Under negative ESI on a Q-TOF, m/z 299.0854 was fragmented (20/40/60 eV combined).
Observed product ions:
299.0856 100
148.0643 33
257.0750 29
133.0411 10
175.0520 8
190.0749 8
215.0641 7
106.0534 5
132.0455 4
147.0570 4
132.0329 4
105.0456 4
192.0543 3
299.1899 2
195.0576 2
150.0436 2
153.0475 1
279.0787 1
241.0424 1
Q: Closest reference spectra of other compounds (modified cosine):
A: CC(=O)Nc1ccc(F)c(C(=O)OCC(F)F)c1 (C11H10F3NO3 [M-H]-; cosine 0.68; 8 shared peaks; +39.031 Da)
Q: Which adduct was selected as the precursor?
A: [M-H]-
Q: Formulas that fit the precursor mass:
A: C13H14F2N2O4 (+1.7 ppm), C24H12 (-4.1 ppm), C13H17ClF4O (+7.6 ppm); 48 CHNOPSFCl formulas within 10 ppm
Q: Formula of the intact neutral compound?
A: C13H14F2N2O4
Q: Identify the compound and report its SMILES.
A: C(C)(=O)Nc1cc(NC(C)=O)cc(C(=O)OCC(F)F)c1
